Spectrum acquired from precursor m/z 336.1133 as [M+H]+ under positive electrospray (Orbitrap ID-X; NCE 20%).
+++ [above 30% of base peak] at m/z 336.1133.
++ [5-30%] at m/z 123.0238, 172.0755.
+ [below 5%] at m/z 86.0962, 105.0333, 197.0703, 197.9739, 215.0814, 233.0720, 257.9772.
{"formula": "C19H14FN3O2", "smiles": "Cc1oc(-c2ccccc2)nc1Cc1noc(-c2cccc(F)c2)n1", "name": "5-(3-fluorophenyl)-3-[(5-methyl-2-phenyl-1,3-oxazol-4-yl)methyl]-1,2,4-oxadiazole"}
